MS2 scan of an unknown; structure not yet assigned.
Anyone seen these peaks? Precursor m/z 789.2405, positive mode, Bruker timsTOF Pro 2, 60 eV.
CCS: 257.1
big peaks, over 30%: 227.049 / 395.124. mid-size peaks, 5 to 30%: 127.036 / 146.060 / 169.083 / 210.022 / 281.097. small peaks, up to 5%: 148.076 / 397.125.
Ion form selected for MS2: [2M+H]+
What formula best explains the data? C19H20F2N2O3S
Annotated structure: CC(C)C(NS(=O)(=O)c1ccc2c(c1)C(=O)NCC2)c1ccc(F)cc1F
Structure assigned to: N-[1-(2,4-difluorophenyl)-2-methylpropyl]-1-oxo-1,2,3,4-tetrahydroisoquinoline-7-sulfonamide
